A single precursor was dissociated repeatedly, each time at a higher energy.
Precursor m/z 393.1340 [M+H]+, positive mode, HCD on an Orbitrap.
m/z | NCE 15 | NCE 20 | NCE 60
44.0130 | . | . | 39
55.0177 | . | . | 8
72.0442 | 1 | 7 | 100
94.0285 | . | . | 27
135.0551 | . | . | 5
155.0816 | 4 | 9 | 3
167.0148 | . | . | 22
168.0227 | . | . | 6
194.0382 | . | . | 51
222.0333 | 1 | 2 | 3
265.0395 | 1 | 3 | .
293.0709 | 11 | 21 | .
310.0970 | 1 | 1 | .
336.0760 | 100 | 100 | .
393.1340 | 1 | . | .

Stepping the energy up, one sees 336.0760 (C13H14N5O4S+) lose its lead to 72.0442 (C3H6NO+).
1. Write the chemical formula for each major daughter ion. 336.0760 C13H14N5O4S+; 293.0709 C12H13N4O3S+; 194.0382 C8H8N3OS+; 167.0148 C6H5N3OS+; 72.0442 C3H6NO+; 44.0130 CH2NO+
2. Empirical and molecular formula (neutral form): C16H20N6O4S
3. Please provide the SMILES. CC(Sc1nnc(-c2ccco2)n1CCC(N)=O)C(=O)NC(=O)NC1CC1
